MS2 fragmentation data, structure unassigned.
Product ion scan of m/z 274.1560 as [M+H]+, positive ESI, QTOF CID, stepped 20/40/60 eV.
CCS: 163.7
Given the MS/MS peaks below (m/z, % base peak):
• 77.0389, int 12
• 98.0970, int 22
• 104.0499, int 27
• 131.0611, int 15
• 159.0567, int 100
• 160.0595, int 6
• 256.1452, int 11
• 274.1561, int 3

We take [M+H]+, so the intact neutral weighs 274.1560 - 1.0073 = 273.1487 Da.
Entry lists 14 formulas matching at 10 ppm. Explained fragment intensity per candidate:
C12H20FN3O3 -0.5 ppm, 69%
C15H19N3O2 +3.6 ppm, 97%
C10H20ClN7 +6.8 ppm, 69%
Discriminating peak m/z 256.1452: C15H19N3O2 explains as C15H18N3O+; C10H20ClN7 has no candidate.
The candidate C15H19N3O2 wins on explained fragment intensity; error +3.6 ppm, RDBE 8.
How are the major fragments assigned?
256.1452 C15H18N3O+, loss of water (H2O)
159.0567 C9H7N2O+, loss of C6H13NO
131.0611 C8H7N2+, loss of C7H13NO2
104.0499 C7H6N+, loss of C8H14N2O2
98.0970 C6H12N+, loss of C9H8N2O2
77.0389 C6H5+, loss of C9H15N3O2; phenyl
Output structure Cc1cc(C(=O)N2CCCC2(C)CO)c2n[nH]cc2c1, formula C15H19N3O2.
The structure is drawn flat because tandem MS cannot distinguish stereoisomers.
